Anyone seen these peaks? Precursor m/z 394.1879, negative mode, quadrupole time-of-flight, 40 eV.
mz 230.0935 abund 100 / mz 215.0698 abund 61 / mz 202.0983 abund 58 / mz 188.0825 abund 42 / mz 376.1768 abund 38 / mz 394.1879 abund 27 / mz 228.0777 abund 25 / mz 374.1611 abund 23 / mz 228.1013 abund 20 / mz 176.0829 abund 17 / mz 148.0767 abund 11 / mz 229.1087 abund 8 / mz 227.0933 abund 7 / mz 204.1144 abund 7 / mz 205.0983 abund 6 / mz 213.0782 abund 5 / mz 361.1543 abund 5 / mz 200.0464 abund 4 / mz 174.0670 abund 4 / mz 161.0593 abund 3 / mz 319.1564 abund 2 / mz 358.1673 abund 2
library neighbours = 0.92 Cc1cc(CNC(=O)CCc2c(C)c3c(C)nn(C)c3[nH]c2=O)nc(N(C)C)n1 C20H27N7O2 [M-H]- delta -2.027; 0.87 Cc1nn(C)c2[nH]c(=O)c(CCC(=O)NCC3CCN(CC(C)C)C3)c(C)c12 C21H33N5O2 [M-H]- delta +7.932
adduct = [M-H]-
formula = C21H25N5O3
fragments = 230.0935 C12H12N3O2-; 202.0983 C11H12N3O-; 188.0825 C10H10N3O-
groups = amide; benzene ring; pyridine; pyrazole
smiles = CNC(=O)c1cccc(CNC(=O)CCc2c(C)c3c(C)nn(C)c3[nH]c2=O)c1
name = N-methyl-3-[(3-{1,3,4-trimethyl-6-oxo-1H,6H,7H-pyrazolo[3,4-b]pyridin-5-yl}propanamido)methyl]benzamide
